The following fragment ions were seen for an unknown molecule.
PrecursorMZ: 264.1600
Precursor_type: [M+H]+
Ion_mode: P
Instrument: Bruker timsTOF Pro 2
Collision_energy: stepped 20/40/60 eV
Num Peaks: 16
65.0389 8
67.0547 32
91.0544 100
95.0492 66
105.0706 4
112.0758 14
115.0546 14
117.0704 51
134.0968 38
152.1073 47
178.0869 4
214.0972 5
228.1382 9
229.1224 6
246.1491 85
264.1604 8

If [M+H]+ is correct, the neutral compound is 264.1600 - 1.0073 = 263.1527 Da.
There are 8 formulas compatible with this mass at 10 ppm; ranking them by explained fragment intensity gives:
C15H21NO3 +2.2 ppm, 96%
C8H18FN7O2 +8.1 ppm, 74%
C9H22N5O2P +6.1 ppm, 57%
C13H18FN5 -7.2 ppm, 53%
C8H21N7OS -0.4 ppm, 45%
The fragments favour C15H21NO3 (+2.2 ppm; RDBE 6).
Breaking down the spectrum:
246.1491 C15H20NO2+, loss of water (H2O)
152.1073 C9H14NO+, loss of C6H8O2
117.0704 C9H9+, loss of C6H13NO3
95.0492 C6H7O+, loss of C9H15NO2
91.0544 C7H7+, loss of C8H15NO3; benzyl/tropylium
Fragment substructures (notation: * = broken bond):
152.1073 *NC(CO)Cc1ccccc1
117.0704 *CC(*)Cc1ccccc1
95.0492 *C(=O)C1CC(*)(C)C1
91.0544 *Cc1ccccc1
Compound: C(=O)(NC(CO)Cc1ccccc1)C1CC(C)(O)C1; Formula: C15H21NO3
